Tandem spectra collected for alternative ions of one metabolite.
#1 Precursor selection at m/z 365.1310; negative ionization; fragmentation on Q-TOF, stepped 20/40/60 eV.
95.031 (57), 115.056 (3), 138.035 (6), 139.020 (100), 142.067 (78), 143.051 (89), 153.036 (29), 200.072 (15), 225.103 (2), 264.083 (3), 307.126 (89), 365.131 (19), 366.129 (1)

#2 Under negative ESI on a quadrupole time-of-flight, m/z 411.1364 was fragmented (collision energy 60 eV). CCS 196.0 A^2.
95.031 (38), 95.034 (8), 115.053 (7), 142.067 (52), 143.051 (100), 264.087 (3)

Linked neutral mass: 366.1383 from 365.1310 as [M-H]-; 366.1382 from 411.1364 as [M+HCOO]-
FORMULA: C21H19FN2O3
FRAGMENTS: from the [M+HCOO]- precursor, 143.051 C10H7O-, 115.053 C4H7N2O2-, 95.031 C6H4F-
SMILES: O=C(COc1ccc2ccccc2c1)NCCNC(=O)c1ccc(F)cc1
NAME: N-{2-[(4-fluorophenyl)formamido]ethyl}-2-(naphthalen-2-yloxy)acetamide
